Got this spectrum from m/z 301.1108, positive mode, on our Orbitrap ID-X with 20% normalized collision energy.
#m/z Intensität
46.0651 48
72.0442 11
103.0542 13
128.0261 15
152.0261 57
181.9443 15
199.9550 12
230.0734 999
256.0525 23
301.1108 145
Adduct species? [M+H]+
Write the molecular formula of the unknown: C17H17ClN2O
The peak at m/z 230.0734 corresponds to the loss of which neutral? C3H5NO
Groups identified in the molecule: aniline nitrogen, benzene ring, aryl chloride
SMILES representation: CCN=C1Nc2ccc(Cl)cc2C(C)(c2ccccc2)O1
